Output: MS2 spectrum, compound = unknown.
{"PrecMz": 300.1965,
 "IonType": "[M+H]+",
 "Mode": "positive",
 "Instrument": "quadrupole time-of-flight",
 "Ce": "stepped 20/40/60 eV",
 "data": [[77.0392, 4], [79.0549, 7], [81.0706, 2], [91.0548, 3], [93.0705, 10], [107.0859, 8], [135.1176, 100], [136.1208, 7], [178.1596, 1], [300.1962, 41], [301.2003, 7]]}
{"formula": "C19H25NO2", "smiles": "CC(Oc1ccccc1)C(=O)NC12CC3CC(CC(C3)C1)C2", "name": "N-(adamantan-1-yl)-2-phenoxypropanamide"}
